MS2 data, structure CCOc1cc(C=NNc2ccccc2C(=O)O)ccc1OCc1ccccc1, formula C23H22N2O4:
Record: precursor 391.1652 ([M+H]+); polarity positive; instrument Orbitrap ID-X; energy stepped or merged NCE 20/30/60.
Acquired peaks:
mz,intensity,formula
91.054,100,C7H7+
94.065,18,C6H8N+
119.036,18,C7H5NO+
120.044,23,C7H6NO+
137.047,47,C7H7NO2+
138.055,29,C7H8NO2+
181.065,14,C13H9O+
254.118,78,C16H16NO2+
